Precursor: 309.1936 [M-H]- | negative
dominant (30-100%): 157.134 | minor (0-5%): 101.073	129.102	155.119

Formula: C15H26N4O3
Precursor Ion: C15H25N4O3-
Smiles: CCN(CC(=O)NC(C)(C)C)C(=O)NCc1nc(C)c(C)o1
Instrument: Bruker timsTOF Pro 2
Collision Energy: 20/40/60 eV combined
Ccs: 178.6
